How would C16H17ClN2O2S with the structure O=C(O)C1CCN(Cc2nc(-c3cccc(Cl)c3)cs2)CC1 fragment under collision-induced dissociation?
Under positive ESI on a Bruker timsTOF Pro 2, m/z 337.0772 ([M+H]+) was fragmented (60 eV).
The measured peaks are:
142.0866=1.00 C7H12NO2+
99.0445=0.54 C5H7O2+
167.9799=0.20
96.0809=0.19 C6H10N+
81.0336=0.13 C5H5O+
84.0807=0.09 C5H10N+
112.0758=0.05 C6H10NO+
124.0759=0.05 C7H10NO+
114.0910=0.05 C6H12NO+
94.0652=0.05 C6H8N+
81.0577=0.02 C5H7N+
69.0703=0.02 C5H9+
CCS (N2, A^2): 181.2
